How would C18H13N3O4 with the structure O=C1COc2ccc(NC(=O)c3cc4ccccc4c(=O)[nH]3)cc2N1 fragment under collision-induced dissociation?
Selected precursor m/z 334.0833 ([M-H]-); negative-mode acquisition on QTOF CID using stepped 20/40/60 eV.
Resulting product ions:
mz,intensity,formula
116.051,8,C8H6N-
144.045,96,C9H6NO-
159.019,6,C8H3N2O2-
161.036,26,C8H5N2O2-
189.030,38,C9H5N2O3-
291.078,2,C17H11N2O3-
292.074,9,C16H10N3O3-
334.083,100,C18H12N3O4-
Collision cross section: 180.6
